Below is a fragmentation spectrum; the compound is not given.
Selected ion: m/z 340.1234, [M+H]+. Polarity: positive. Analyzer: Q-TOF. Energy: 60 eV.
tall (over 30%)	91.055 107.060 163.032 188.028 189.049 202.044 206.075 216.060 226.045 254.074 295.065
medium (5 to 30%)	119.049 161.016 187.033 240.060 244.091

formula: C17H17N5OS
groups: phenol, aniline nitrogen, thiophene, pyrimidine
smiles: Cc1nc(O)c2c(n1)CN(c1ncnc3sc4c(c13)CCCC4)C2
